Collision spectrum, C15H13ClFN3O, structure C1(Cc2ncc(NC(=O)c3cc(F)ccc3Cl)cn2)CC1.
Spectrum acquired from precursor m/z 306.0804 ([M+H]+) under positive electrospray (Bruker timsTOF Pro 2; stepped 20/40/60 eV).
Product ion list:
strong (>30%): 156.9871 306.0822
medium (5-30%): 128.9911
weak (<5%): 108.0571 108.9847 135.0490 150.1034 151.0880 265.0422
